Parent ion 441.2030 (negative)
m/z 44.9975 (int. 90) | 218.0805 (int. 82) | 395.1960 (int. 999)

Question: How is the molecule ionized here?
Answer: [M+HCOO]-
Question: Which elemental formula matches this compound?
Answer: C23H28N2O4
Question: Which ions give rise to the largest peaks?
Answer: 395.1960 C23H27N2O4-, 44.9975 CHO2-
Question: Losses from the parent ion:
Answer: CH2O2 (formic acid from the adduct) to 395.1960
Question: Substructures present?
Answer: ester; amide; methoxy; benzene ring
Question: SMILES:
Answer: COC(=O)CNC(=O)C(Cc1ccccc1)NC(=O)c1ccc(C(C)(C)C)cc1
Question: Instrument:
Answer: Orbitrap ID-X
Question: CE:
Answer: 15% (normalized)
